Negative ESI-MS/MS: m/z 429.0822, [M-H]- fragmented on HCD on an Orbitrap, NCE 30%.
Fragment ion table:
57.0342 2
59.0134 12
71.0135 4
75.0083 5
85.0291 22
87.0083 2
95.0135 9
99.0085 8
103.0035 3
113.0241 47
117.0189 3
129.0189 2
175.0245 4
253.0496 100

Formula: C21H18O10
Groups: carboxylic acid, phenol, alcohol, glycoside, benzene ring
Smiles: O=C(O)C1OC(Oc2cc(O)c3c(=O)cc(-c4ccccc4)oc3c2)C(O)C(O)C1O
Name: Chrysin 7-glucuronide
